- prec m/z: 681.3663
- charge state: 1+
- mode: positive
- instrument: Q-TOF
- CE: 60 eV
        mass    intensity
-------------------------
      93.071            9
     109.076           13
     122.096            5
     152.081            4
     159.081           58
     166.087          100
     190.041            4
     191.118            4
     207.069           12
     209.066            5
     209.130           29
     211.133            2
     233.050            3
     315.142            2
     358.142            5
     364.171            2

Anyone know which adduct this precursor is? [2M+H]+
Top-ranked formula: C20H24N2O3
Major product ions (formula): 209.130 C11H17N2O2+, 166.087 C9H12NO2+, 159.081 C11H11O+
Groups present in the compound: alcohol, urea, benzene ring, pyrrolidine, furan
Structure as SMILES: Cc1c(C(C)NC(=O)N2CC3CC4CC3C2C4O)oc2ccccc12
